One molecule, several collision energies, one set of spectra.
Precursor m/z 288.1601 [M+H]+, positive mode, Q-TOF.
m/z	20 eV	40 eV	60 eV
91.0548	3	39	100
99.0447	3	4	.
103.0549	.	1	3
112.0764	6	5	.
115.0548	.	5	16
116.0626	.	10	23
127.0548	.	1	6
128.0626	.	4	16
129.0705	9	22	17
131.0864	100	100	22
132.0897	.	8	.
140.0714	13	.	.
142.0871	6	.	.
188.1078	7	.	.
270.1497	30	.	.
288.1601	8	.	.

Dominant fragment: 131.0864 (C10H11+) at low energy, 91.0548 (C7H7+) at high energy.
FORMULA: C17H21NO3
SMILES: CN(CC1CCc2ccccc21)C(=O)C1(C(=O)O)CCC1
